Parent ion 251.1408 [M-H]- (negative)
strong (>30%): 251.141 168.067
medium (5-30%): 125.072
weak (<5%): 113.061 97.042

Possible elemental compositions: C13H20N2O3 (+2.7 ppm), C8H21ClN6O (+6.1 ppm), C13H20F4 (-8.1 ppm), C13H23ClF2 (+9.7 ppm); 10 CHNOPSFCl formulas within 10 ppm
What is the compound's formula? C13H20N2O3
What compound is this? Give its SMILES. O=C(O)C(CNC(=O)N1CC2CC1C2)C1CCC1
Instrument: Bruker timsTOF Pro 2
Energy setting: stepped 20/40 eV
CCS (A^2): 164.9
